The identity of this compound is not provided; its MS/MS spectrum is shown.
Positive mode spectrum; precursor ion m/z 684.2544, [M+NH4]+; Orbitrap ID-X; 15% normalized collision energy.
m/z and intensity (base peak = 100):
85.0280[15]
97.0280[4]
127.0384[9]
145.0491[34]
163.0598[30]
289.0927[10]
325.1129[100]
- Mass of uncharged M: 666.2219
- Identify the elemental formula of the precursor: C24H46NO21+
- Major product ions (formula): 325.1129 C12H21O10+; 163.0598 C6H11O5+; 145.0491 C6H9O4+; 127.0384 C6H7O3+; 97.0280 C5H5O2+; 85.0280 C4H5O2+
- Composition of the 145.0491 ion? C6H9O4+
- Proposed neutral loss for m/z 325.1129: C12H25NO11
- Formula: C24H42O21
- What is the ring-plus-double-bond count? 4
- Class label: Carbohydrates and carbohydrate conjugates
- NP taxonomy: Carbohydrates > Saccharides
- What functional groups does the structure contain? alcohol, glycoside
- Structural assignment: OCC1OC(OCC2OC(OCC3OC(OCC4OC(O)C(O)C(O)C4O)C(O)C(O)C3O)C(O)C(O)C2O)C(O)C(O)C1O
- So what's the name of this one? Isomaltotetraose
- Source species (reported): Lentinula edodes
